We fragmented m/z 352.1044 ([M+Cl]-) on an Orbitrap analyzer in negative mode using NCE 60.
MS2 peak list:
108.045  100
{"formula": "C14H18F3N3O2", "rdbe": "6"}
